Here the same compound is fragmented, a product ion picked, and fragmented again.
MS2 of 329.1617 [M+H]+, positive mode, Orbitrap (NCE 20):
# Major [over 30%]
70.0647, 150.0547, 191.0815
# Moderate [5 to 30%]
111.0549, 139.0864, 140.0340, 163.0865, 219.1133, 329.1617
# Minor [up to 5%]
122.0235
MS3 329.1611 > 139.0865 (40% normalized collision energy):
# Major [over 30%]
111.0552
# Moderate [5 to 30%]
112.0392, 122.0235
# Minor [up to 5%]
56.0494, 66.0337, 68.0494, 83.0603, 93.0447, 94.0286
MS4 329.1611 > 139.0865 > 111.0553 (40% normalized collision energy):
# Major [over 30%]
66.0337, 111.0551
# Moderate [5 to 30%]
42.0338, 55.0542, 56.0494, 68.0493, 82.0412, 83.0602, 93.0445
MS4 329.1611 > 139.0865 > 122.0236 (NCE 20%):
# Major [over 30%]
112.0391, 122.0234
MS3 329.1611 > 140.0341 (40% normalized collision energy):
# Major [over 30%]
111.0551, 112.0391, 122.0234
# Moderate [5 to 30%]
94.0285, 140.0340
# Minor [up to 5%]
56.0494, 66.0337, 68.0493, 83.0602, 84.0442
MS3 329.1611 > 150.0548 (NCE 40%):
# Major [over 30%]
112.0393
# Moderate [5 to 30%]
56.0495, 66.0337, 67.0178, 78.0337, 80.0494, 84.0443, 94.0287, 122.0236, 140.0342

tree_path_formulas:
C17H21N4O3+ -(C10H10N2O2)-> C7H11N2O+ -(C2H4)-> C5H7N2O+
C17H21N4O3+ -(C9H13N3O)-> C8H8NO2+
{"formula": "C17H20N4O3", "smiles": "c1cc(OC2CCN(C(=O)c3cccnc3OCC)C2)nnc1C"}
